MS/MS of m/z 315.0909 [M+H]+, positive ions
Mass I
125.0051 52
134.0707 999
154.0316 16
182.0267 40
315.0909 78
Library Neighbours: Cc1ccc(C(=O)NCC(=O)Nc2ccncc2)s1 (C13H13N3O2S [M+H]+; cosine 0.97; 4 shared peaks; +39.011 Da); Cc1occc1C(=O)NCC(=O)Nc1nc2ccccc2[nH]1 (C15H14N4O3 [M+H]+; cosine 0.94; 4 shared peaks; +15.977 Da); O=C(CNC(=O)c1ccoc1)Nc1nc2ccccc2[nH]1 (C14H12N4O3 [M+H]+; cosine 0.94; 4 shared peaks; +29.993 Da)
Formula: C15H14N4O2S
Fragments: 182.0267 C8H8NO2S+, 134.0707 C7H8N3+, 125.0051 C6H5OS+
Name: N-(1H-1,3-BENZODIAZOL-2-YL)-2-[(3-METHYLTHIOPHEN-2-YL)FORMAMIDO]ACETAMIDE
Smiles: Cc1ccsc1C(=O)NCC(=O)Nc1nc2ccccc2[nH]1
Instrument: Orbitrap ID-X
Collision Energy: NCE 20%
